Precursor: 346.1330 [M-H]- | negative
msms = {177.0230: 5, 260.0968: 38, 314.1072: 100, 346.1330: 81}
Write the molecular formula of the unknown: C18H22ClN3O2
Note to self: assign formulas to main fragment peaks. 314.1072 C17H17ClN3O-, 260.0968 C14H15ClN3-, 177.0230 C9H6ClN2-
Structural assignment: COCCC(=O)N1CCC(Nc2ccnc3cc(Cl)ccc23)CC1
Which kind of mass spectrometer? Bruker timsTOF Pro 2
Which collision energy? 20 eV
Collision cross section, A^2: 188.9
